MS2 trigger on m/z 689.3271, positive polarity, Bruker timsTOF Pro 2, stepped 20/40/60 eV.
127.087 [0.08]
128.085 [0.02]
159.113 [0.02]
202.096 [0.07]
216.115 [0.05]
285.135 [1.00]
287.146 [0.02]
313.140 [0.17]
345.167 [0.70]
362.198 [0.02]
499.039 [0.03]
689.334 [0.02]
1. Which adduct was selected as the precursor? [2M+H]+
2. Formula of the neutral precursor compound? C16H20N6O3
3. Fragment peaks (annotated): 345.167 C16H21N6O3+, 127.087 C6H11N2O+
4. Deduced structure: COCCN1CCN(C(=O)Cc2ccc(-n3cnnn3)cc2)CC1=O
